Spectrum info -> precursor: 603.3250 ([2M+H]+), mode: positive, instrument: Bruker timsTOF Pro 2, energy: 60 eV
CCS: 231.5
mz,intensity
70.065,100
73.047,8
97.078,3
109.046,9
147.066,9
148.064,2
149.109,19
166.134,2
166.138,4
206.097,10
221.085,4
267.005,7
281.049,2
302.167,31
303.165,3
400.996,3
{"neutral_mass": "301.1590", "formula": "C17H20FN3O", "precursor_ion": "C34H41F2N6O2+", "fragments": "302.167 C17H21FN3O+, 206.097 C12H13FNO+, 70.065 C4H8N+", "diagnostic_ions": "70.065 = pyrrolinium (proline/pyrrolidine immonium)", "rdbe": "9", "smiles": "Cc1n[nH]c(C)c1C1CCCN1C(=O)Cc1cccc(F)c1"}
